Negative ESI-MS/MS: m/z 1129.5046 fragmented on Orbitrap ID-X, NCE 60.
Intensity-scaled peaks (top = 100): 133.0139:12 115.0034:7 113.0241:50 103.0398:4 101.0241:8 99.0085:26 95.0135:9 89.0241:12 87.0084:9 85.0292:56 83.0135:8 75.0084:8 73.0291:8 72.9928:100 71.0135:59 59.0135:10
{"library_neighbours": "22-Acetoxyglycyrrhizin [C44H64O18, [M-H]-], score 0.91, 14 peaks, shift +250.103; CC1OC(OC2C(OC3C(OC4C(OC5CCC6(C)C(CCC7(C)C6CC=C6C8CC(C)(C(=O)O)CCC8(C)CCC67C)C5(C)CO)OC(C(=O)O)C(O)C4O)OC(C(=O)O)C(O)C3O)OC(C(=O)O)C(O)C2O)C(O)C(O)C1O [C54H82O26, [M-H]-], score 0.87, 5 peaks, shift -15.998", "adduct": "[M-H]-", "formula": "C54H82O25", "fragments": "133.0139 C4H5O5-; 113.0241 C5H5O3-; 99.0085 C4H3O3-; 89.0241 C3H5O3-; 85.0292 C4H5O2-; 72.9928 C2HO3-; 71.0135 C3H3O2-; 59.0135 C2H3O2-", "class": "Prenol lipids / Terpene glycosides", "smiles": "CC1OC(OC2C(OC3C(OC4C(OC5CCC6(C)C(CCC7(C)C6CC=C6C8CC(C)(C(=O)O)CCC8(C)CCC67C)C5(C)C)OC(C(=O)O)C(O)C4O)OC(C(=O)O)C(O)C3O)OC(C(=O)O)C(O)C2O)C(O)C(O)C1O"}
